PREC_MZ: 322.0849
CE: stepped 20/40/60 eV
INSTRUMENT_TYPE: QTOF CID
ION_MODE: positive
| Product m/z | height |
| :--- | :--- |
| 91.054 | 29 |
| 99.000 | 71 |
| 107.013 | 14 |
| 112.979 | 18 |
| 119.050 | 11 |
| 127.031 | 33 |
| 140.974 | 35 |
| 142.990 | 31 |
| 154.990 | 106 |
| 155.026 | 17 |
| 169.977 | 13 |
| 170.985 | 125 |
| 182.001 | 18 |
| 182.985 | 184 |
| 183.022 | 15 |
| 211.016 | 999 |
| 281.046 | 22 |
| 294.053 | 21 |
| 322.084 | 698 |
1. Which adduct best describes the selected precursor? [M+H]+
2. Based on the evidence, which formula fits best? C16H16ClNO4
3. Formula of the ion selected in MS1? C16H17ClNO4+
4. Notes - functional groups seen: amide; benzene ring; morpholine; aryl chloride; alkyne
5. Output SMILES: C#CC1COCCN1C(=O)c1cc(Cl)c2c(c1)OCCCO2
